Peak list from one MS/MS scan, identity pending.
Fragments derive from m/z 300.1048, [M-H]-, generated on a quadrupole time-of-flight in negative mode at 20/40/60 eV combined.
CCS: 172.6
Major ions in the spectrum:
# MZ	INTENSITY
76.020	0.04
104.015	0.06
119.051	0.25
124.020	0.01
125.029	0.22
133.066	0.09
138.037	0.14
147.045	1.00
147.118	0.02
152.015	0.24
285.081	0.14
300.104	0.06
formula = C17H16FNO3
groups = amide; methoxy; benzene ring; aryl fluoride
smiles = COc1ccc(NC(=O)C2COc3ccccc3C2)cc1F
